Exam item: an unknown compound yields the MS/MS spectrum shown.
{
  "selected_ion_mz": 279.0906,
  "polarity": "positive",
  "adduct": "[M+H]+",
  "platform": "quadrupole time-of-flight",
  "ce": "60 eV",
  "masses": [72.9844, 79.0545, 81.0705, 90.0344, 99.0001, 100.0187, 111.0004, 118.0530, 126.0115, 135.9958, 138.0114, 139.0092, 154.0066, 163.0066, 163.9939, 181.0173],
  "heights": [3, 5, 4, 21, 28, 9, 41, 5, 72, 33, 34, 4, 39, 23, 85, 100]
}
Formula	C14H15ClN2O2
Smiles	O=c1c2cc(Cl)ccc2ncn1CC1(O)CCCC1
Name	6-chloro-3-[(1-hydroxycyclopentyl)methyl]-3,4-dihydroquinazolin-4-one
